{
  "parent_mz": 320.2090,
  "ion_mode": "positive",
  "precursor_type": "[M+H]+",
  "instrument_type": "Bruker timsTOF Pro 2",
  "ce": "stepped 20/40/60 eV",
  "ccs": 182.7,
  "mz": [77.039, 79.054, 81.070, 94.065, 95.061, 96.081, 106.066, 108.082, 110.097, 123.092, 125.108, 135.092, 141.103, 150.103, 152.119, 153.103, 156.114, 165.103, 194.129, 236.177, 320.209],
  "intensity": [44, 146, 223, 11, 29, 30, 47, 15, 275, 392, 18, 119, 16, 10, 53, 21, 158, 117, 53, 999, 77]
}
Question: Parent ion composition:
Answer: C16H26N5O2+
Question: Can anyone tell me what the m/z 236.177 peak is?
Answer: C13H22N3O+
Question: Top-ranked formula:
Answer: C16H25N5O2
Question: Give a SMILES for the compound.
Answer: Cc1nc(C2(NCc3noc(C(C)(C)C)n3)CCCCC2)no1
